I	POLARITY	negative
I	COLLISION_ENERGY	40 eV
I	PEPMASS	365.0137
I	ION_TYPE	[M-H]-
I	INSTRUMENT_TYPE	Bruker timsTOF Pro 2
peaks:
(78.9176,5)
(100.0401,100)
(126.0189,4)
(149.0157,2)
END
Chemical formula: C15H15BrN2O4
Telltale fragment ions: 78.9176 = bromide
What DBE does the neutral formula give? 9
Deduced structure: O=C(NC1(C(=O)O)CC1)C1CCN(c2ccccc2Br)C1=O
